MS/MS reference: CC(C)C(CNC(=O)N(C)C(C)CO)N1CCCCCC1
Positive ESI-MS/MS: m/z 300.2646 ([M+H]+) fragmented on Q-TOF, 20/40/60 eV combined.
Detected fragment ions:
30-100% at m/z 116.071, 201.161, 211.181, 300.265.
5-30% at m/z 72.081, 90.092, 100.113.
0-5% at m/z 88.076.
